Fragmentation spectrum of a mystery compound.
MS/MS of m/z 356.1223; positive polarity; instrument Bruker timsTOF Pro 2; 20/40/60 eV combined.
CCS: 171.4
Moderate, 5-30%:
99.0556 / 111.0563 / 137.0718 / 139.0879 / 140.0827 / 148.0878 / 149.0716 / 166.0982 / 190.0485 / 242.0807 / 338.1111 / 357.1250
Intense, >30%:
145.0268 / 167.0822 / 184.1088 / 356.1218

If [M+H]+ is correct, the neutral compound is 356.1223 - 1.0073 = 355.1150 Da.
Of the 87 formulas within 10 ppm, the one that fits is C16H16F3N3O3 (+1.8 ppm, RDBE 9).
Diagnostic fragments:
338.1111 C16H15F3N3O2+, loss of water (H2O)
190.0485 C8H7F3NO+, loss of C8H10N2O2
145.0268 C7H4F3+, loss of C9H13N3O3
99.0556 C4H7N2O+, loss of C12H10F3NO2
Likely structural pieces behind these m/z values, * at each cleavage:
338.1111 *CC(NC(=O)Cc1cc(F)c(F)cc1F)C(C*)Oc1cnn(C)c1
190.0485 *NC(=O)Cc1cc(F)c(F)cc1F
145.0268 *Cc1cc(F)c(F)cc1F
99.0556 *Oc1cnn(C)c1
Identified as Cn1cc(OC2COCC2NC(=O)Cc2cc(F)c(F)cc2F)cn1 (molecular formula C16H16F3N3O3).
